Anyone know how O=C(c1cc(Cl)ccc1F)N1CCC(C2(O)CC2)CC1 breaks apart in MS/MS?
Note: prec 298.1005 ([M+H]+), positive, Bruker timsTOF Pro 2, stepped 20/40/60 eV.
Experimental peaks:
|m/e|rel. int.|assignment|
|-----|-----|-----|
|108.985|7||
|128.991|49|C6H3ClF+|
|140.108|2|C8H14NO+|
|156.986|100|C7H3ClFO+|
|298.101|45|C15H18ClFNO2+|
